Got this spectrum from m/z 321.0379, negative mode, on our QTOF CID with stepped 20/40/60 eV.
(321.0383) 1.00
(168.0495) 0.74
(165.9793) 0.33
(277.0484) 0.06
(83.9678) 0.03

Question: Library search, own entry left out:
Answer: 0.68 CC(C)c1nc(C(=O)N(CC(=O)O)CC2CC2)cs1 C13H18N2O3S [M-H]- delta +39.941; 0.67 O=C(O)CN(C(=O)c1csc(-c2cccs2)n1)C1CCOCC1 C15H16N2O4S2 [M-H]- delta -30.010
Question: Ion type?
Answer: [M-H]-
Question: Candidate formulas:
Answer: C14H6N6O4 (+0.4 ppm), C14H14N2O3S2 (+1.8 ppm), C19H11FO2S (-3.7 ppm), C18H10O6 (-8.0 ppm); 97 CHNOPSFCl formulas within 10 ppm
Question: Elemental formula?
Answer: C14H14N2O3S2
Question: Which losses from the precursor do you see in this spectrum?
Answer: CO2 (carbon dioxide) to 277.0484
Question: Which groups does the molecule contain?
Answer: carboxylic acid, amide, piperidine, thiophene, thiazole
Question: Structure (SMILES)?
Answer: c1sc(-c2cccs2)nc1C(=O)N1CCC(C(=O)O)CC1
